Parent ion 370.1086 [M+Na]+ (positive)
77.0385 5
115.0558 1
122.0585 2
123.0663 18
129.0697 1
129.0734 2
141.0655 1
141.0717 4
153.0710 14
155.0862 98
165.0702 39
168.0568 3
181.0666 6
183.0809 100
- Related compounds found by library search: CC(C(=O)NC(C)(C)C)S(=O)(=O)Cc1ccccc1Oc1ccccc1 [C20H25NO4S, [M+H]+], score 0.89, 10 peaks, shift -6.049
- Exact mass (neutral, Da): 347.1191
- Formula: C18H21NO4S
- Substance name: N,N-dimethyl-2-[(2-phenoxyphenyl)methanesulfonyl]propanamide
- Please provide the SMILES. CC(C(=O)N(C)C)S(=O)(=O)Cc1ccccc1Oc1ccccc1
- MS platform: Bruker timsTOF Pro 2
- CE: 40 eV
- CCS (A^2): 180.4
